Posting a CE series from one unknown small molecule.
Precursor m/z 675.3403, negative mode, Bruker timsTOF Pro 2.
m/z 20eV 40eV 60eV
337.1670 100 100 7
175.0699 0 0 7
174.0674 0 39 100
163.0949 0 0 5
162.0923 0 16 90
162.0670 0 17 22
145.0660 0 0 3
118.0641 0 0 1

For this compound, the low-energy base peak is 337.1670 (C19H21N4O2-) and the high-energy base peak is 174.0674 (C9H8N3O-).
{"adduct": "[2M-H]-", "formula": "C19H22N4O2", "name": "N-({5,7-dimethyl-2-oxo-1H,2H-pyrazolo[1,5-a]pyrimidin-6-yl}methyl)-2-methyl-3-phenylpropanamide", "smiles": "Cc1nc2cc(=O)[nH]n2c(C)c1CNC(=O)C(C)Cc1ccccc1"}
